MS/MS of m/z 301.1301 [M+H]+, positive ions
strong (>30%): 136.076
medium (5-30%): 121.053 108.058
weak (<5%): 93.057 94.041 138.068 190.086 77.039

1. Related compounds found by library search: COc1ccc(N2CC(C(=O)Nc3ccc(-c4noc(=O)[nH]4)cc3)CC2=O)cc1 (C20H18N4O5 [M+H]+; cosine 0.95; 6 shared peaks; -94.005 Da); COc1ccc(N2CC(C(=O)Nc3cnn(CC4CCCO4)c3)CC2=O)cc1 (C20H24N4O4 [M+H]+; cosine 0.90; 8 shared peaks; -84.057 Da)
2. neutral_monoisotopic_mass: 300.1222
3. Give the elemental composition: C15H16N4O3
4. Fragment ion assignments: 136.076 C8H10NO+, 121.053 C5H5N4+, 108.058 C5H6N3+
5. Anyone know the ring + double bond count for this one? 10
6. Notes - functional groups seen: amide, lactam, methoxy, benzene ring, pyrazole
7. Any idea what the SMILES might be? COc1ccc(N2CC(C(=O)Nc3cn[nH]c3)CC2=O)cc1
8. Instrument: Bruker timsTOF Pro 2
9. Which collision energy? 40 eV
10. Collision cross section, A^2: 174.4
